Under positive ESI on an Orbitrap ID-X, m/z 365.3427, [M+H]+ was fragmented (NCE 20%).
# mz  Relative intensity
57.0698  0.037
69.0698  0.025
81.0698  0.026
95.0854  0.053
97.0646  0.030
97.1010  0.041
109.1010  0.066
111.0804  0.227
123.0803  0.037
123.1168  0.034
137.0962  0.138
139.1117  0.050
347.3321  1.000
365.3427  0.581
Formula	C24H44O2
Name	tCFA15
Smiles	CC1=C(CCCCCCCCCCCCCCCO)C(C)(C)CCC1=O
